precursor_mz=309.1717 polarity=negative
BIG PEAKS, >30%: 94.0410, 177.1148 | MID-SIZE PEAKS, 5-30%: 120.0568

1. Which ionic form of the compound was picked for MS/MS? [M-H]-
2. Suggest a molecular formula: C18H22N4O
3. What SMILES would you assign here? O=C(CCc1ccccc1)N1CCC(Nc2ccncn2)CC1
4. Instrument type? Orbitrap ID-X
5. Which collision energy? NCE 60
